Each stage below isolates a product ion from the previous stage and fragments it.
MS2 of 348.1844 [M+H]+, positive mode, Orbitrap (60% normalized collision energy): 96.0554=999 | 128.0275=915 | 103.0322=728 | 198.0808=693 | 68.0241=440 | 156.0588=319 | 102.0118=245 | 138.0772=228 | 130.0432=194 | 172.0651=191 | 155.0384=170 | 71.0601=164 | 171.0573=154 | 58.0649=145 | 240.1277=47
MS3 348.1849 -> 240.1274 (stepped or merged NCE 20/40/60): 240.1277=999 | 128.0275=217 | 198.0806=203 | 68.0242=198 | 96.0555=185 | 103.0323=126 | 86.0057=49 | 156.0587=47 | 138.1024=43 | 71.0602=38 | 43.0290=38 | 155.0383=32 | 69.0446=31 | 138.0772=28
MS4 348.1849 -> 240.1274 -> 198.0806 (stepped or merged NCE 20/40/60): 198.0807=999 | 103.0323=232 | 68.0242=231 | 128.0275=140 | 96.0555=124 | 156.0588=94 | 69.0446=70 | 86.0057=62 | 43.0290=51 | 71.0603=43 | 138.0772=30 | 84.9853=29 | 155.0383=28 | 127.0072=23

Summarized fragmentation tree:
C17H26N5OS+ -(C7H8O)-> C10H18N5S+ -(C3H6)-> C7H12N5S+
- Formula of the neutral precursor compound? C17H25N5OS
- Predicted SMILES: CCNc1nc(NC(C)C)nc(SCCOc2ccc(C)cc2)n1
- Putative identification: 4-N-ethyl-6-[2-(4-methylphenoxy)ethylsulfanyl]-2-N-propan-2-yl-1,3,5-triazine-2,4-diamine
